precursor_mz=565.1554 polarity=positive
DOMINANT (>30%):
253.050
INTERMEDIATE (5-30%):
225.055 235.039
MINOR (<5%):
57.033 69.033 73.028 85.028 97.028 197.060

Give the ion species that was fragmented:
[M+H]+
Mass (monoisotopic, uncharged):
564.1479
Candidate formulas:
C26H28O14 (+0.4 ppm), C22H33ClF3O9P (-3.8 ppm), C15H29F5N6O7S2 (+3.9 ppm), C20H27ClF6N6O2S (-4.9 ppm); 381 CHNOPSFCl formulas within 5 ppm
MolecularFormula:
C26H28O14
Peak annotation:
253.050 C15H9O4+, 235.039 C15H7O3+, 225.055 C14H9O3+
Compound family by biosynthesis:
Polyketides / Polycyclic aromatic polyketides / Anthraquinones and anthrones
Molecular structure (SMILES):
O=C1c2ccccc2C(=O)c2c1cc(OC1OC(COC3OCC(O)C(O)C3O)C(O)C(O)C1O)c(CO)c2O
Any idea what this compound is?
Lucidin-3-O-primveroside
Most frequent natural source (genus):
Rubia
Which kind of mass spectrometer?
Orbitrap ID-X
Which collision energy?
60% (normalized)
